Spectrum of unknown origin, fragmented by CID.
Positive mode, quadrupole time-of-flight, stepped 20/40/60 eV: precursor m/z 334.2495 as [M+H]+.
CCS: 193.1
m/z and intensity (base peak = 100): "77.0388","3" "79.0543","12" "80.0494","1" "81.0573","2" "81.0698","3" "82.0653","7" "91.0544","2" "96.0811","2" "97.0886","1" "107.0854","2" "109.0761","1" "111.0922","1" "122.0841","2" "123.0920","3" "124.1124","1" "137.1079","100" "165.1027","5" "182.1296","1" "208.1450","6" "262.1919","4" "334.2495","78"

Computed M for [M+H]+: 334.2495 - 1.0073 = 333.2422
For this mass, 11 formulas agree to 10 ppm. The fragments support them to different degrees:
C12H31N9S -0.3 ppm, 87%
C19H31N3O2 +1.8 ppm, 100%
C12H28FN9O +6.4 ppm, 90%
C17H30F3N3 +9.1 ppm, 89%
C15H27N9 +9.8 ppm, 90%
Highest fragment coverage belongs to C19H31N3O2, which deviates by +1.8 ppm and has RDBE 6.
The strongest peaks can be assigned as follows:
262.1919 C15H24N3O+, loss of C4H8O
208.1450 C11H18N3O+, loss of C8H14O
165.1027 C9H13N2O+, loss of C10H19NO
137.1079 C8H13N2+, loss of C11H19NO2
82.0653 C5H8N+, loss of C14H24N2O2
79.0543 C6H7+, loss of C13H25N3O2
Verdict: N-{3-ethoxyspiro[3.4]octan-1-yl}-2-(1,3,5-trimethyl-1H-pyrazol-4-yl)propanamide, formula C19H31N3O2, SMILES CCOC1CC(NC(=O)C(C)c2c(C)nn(C)c2C)C12CCCC2.
